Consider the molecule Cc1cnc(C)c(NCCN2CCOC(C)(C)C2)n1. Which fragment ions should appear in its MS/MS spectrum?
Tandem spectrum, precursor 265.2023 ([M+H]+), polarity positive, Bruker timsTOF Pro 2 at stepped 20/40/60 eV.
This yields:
Mass|height
80.050|10
107.061|18
142.123|5
150.103|100
265.203|10
